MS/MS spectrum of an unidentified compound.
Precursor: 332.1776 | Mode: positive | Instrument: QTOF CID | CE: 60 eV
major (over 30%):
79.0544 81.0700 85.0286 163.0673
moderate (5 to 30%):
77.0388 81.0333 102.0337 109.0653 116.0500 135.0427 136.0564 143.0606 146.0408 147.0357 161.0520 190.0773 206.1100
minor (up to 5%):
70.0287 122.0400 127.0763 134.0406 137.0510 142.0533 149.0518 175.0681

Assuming [M+H]+, what neutral mass results? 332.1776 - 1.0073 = 331.1703 Da.
Got 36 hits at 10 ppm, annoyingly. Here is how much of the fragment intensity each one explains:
C19H26NO2P +0.6 ppm, 87%
C18H22FN3O2 +2.2 ppm, 100%
C11H19F2N9O +6.8 ppm, 80%
C13H25N5O3S +7.6 ppm, 95%
C16H30NO2PS -9.6 ppm, 86%
Chosen: C18H22FN3O2. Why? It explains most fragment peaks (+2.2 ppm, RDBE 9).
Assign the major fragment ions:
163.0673 C9H8FN2+, loss of C9H15NO2
147.0357 C8H4FN2+, loss of C10H19NO2
116.0500 C8H6N+, loss of C10H17FN2O2
85.0286 C4H5O2+, loss of C14H18FN3
81.0700 C6H9+, loss of C12H14FN3O2
79.0544 C6H7+, loss of C12H16FN3O2
77.0388 C6H5+, loss of C12H18FN3O2; phenyl
The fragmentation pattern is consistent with C(CC1CCCO1)C(=O)N1CCN(c2ccc(C#N)cc2F)CC1, formula C18H22FN3O2.
The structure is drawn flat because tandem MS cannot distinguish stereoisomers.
